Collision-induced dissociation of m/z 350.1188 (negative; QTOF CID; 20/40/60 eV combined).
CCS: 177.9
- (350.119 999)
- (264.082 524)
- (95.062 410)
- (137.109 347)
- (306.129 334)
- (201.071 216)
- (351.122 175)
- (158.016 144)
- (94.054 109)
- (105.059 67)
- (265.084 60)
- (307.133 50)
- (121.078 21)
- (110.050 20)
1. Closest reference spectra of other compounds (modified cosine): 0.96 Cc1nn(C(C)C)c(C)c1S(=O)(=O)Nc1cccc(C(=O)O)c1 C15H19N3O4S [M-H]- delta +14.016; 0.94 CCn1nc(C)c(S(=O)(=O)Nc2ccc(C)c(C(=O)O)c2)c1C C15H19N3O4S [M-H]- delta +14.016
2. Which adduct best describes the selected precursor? [M-H]-
3. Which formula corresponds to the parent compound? C16H21N3O4S
4. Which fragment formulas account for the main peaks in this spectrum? 264.082 C12H14N3O2S-; 137.109 C8H13N2-; 95.062 C5H7N2-
5. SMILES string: Cc1ccc(NS(=O)(=O)c2c(C)nn(C(C)C)c2C)cc1C(=O)O
